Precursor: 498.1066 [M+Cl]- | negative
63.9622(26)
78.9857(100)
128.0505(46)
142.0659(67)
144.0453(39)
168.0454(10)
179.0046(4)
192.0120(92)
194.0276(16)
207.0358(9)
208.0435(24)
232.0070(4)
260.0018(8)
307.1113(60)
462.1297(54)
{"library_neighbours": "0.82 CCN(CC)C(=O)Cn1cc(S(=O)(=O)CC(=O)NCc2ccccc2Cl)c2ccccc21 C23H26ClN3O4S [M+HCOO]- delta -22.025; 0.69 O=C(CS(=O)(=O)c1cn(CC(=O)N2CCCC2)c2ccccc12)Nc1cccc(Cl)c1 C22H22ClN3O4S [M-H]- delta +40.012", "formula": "C22H23F2N3O4S", "smiles": "CCN(CC)C(=O)Cn1cc(S(=O)(=O)CC(=O)Nc2ccc(F)cc2F)c2ccccc21", "instrument": "Orbitrap ID-X, MSn scans merged into one pseudo-MS2", "collision_energy": "NCE 15/20/40/60 merged"}
